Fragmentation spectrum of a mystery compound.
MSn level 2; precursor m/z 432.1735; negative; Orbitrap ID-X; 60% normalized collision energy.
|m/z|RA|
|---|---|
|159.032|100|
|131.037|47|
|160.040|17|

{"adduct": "[M-H]-", "formula": "C25H27N3O2S", "name": "Brexpiprazole", "smiles": "O=c1ccc2ccc(OCCCCN3CCN(c4cccc5sccc45)CC3)cc2[nH]1"}
